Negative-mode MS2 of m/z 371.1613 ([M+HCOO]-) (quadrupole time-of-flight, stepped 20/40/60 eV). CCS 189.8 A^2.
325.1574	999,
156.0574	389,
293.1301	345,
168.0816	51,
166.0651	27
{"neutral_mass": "326.1630", "formula": "C19H22N2O3", "rdbe": "10", "smiles": "COc1ccc2ccccc2c1CCNC(=O)C1CCC(=O)N1C"}
